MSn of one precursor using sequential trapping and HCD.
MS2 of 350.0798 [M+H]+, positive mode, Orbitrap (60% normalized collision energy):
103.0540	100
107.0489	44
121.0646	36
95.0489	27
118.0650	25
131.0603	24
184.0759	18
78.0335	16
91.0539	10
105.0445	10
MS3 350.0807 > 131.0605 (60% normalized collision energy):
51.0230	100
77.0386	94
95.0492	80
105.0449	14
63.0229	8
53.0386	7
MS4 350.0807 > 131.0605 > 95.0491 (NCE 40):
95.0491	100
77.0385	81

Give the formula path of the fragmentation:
C15H16N3O5S+ -(C7H9NO5S)-> C8H7N2+
Formula: C15H15N3O5S
Smiles: C(CNC(=O)c1ccnc(C(=O)O)c1)c1ccc(S(N)(=O)=O)cc1
